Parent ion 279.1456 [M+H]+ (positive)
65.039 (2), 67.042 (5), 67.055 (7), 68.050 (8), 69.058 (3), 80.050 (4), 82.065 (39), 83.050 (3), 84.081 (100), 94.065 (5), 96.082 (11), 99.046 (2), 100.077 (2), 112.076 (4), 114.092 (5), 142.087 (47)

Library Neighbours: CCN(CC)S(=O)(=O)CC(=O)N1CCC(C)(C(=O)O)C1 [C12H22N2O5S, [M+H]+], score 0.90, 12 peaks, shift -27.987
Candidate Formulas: C13H18N4O3 (+1.6 ppm), C10H19FN4O4 (-2.6 ppm), C11H23N2O4P (-4.4 ppm), C12H22O7 (+6.4 ppm), C13H21ClF2N2 (+7.9 ppm); 12 CHNOPSFCl formulas within 10 ppm
Formula: C13H18N4O3
Groups: carboxylic acid, amide, pyrrolidine
Smiles: c1c(C2CC2)nnn1CC(=O)N1CCC(C)(C(=O)O)C1
Instrument: Bruker timsTOF Pro 2
Collision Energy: 60 eV
Ccs: 167.2
